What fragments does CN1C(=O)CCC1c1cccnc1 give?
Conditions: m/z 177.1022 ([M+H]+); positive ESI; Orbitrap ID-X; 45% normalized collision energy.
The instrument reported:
	'70.065' '4'
	'80.049' '100'
	'86.003' '9'
	'98.060' '28'
	'118.065' '3'
	'120.081' '2'
	'146.060' '4'
	'177.103' '13'
